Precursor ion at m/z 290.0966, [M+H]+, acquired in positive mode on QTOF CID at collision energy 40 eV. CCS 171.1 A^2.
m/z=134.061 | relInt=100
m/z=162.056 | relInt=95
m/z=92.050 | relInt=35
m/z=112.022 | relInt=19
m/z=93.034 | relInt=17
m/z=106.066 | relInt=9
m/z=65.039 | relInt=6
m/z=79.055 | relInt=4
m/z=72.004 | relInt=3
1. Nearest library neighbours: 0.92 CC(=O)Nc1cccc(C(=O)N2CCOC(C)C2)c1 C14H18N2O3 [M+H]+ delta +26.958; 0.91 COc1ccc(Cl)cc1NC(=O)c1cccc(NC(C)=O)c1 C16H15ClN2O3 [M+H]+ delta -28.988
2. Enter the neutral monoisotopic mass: 289.0885
3. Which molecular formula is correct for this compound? C14H15N3O2S
4. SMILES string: CC(=O)Nc1cccc(C(=O)NCc2nc(C)cs2)c1
